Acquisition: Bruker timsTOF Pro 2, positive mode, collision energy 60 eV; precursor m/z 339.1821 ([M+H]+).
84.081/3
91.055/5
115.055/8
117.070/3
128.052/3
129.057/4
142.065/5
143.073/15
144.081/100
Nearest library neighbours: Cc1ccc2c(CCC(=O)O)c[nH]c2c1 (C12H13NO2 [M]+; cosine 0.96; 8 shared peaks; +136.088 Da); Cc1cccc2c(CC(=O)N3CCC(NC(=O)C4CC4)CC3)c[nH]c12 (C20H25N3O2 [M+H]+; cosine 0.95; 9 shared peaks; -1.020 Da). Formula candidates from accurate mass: C19H22N4O2 (+1.6 ppm), C9H23FN10OS (-3.8 ppm), C14H28FN2O4P (-6.6 ppm), C16H26N4O2S (-8.3 ppm); 38 CHNOPSFCl formulas within 10 ppm. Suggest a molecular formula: C19H22N4O2. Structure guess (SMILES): c1cc(C)c2c(CC(=O)N3CCC(c4nc(C)no4)CC3)c[nH]c2c1.
